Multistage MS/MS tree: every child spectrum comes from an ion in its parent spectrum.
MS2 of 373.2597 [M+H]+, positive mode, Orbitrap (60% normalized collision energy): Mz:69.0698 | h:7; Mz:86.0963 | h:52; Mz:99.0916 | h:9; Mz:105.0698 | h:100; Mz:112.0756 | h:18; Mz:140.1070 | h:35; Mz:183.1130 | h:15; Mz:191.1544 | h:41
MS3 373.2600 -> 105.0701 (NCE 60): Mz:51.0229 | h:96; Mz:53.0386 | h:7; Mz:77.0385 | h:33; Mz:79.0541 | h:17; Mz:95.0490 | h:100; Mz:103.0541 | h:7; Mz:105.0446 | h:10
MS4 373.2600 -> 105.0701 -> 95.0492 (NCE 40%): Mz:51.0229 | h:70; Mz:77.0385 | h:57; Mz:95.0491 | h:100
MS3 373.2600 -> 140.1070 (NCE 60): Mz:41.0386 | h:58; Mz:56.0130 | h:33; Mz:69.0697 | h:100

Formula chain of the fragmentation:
C21H33N4O2+ -(C13H24N4O2)-> C8H9+
C21H33N4O2+ -(C13H19N3O)-> C8H14NO+
1. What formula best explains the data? C21H32N4O2
2. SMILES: O=C(CCNC(=O)N1CCN(CCc2ccccc2)CC1)N1CCCCC1
